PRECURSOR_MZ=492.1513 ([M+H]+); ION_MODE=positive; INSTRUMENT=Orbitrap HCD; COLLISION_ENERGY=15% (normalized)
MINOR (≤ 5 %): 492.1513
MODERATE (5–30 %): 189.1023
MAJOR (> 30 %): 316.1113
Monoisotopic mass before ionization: 491.1450
Empirical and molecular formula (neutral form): C25H25N5O2S2
Formula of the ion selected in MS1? C25H26N5O2S2+
Major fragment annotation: 316.1113 C16H18N3O2S+
For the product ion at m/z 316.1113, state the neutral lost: C9H8N2S
Molecular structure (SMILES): CCC(Sc1nc(=O)cc(N)n1CCc1ccccc1)C(=O)Nc1nc(-c2ccccc2)cs1
